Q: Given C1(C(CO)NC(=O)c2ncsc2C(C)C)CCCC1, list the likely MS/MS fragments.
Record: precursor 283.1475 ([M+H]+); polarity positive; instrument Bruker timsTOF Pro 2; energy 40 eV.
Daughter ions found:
strong (>30%): 126.0381 154.0328
medium (5-30%): 95.0864 99.0272 153.0492
weak (<5%): 86.0069 93.0708 109.0110 136.0219 172.0433
Collision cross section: 168.4
